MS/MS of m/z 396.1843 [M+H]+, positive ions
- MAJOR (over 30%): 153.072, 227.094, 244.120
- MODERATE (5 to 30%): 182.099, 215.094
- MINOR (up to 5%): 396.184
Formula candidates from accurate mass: C20H27ClFN3O2 (-1.4 ppm), C21H22FN5O2 (+3.2 ppm), C12H26ClN9O4 (-6.6 ppm), C19H30N3O2PS (-6.6 ppm); 85 CHNOPSFCl formulas within 10 ppm. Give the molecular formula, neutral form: C21H22FN5O2. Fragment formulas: 244.120 C12H14N5O+; 182.099 C10H13FNO+; 153.072 C9H10FO+. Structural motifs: methoxy, secondary amine, benzene ring, pyrimidine, aryl fluoride. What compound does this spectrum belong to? 4-ethyl-1-({[1-(2-fluoro-6-methoxyphenyl)ethyl]amino}methyl)-4H,5H-[1,2,4]triazolo[4,3-a]quinazolin-5-one. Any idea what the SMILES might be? CCn1c(=O)c2ccccc2n2c(CNC(C)c3c(F)cccc3OC)nnc12. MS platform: Bruker timsTOF Pro 2. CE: 20 eV. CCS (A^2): 189.4.
